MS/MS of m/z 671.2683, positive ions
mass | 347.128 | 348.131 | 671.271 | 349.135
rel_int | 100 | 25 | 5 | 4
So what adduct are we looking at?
[2M+Na]+
Exact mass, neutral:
324.1386
Composition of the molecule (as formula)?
C18H17FN4O
Instrument:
Bruker timsTOF Pro 2
Which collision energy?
20 eV
Collision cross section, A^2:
249.7
